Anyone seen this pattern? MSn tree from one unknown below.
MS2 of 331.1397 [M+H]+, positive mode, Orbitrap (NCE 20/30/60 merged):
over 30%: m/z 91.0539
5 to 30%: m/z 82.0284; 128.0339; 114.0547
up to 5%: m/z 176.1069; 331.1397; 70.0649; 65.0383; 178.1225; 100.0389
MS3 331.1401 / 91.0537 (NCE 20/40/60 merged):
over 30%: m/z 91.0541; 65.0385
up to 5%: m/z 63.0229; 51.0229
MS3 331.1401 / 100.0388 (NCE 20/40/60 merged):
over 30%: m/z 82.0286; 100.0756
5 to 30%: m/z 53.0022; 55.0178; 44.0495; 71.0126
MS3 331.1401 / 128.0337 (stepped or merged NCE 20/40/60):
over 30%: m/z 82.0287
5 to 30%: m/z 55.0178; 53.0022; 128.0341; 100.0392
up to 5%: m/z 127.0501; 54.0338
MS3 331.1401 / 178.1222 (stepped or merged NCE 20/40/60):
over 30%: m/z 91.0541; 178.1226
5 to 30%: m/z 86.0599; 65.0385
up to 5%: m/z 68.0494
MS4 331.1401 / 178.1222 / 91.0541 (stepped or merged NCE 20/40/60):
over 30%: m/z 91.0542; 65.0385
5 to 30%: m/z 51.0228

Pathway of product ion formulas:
C16H19N4O4+, minus C9H12N4O4 gives C7H7+
C16H19N4O4+, minus C5H3N3O3 gives C11H16NO+, minus C4H9NO gives C7H7+
FORMULA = C16H18N4O4
SMILES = O=C(O)Cn1cc(C(=O)N2CCC(OCc3ccccc3)C2)nn1
